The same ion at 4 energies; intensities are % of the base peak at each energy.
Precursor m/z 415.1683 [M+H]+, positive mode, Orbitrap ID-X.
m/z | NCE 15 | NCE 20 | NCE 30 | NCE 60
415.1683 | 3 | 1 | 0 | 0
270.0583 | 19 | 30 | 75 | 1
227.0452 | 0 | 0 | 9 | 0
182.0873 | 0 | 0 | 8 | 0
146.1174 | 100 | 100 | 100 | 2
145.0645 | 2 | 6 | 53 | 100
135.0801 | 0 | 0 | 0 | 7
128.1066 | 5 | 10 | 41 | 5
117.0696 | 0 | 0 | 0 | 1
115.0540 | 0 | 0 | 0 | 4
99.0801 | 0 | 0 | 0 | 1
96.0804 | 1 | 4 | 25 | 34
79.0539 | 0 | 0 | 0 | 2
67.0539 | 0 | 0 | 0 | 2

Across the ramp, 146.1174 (C7H16NO2+) is the base peak at the low end and 145.0645 (C10H9O+) at the high end.
1. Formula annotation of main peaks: 270.0583 C15H12NO2S+, 146.1174 C7H16NO2+, 145.0645 C10H9O+, 128.1066 C7H14NO+, 96.0804 C6H10N+
2. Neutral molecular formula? C22H26N2O4S
3. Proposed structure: COCC1(O)CCN(C(=O)c2ccsc2NC(=O)c2ccc3c(c2)CCC3)CC1
